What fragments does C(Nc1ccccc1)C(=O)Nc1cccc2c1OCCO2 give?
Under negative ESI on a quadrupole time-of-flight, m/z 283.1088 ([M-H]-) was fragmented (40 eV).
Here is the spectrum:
BIG PEAKS (30-100%): [122.0251]
MID-SIZE PEAKS (5-30%): [94.0288 / 150.0548]
SMALL PEAKS (0-5%): [149.0133 / 92.0510 / 149.0097 / 120.0461]
CCS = 171.3
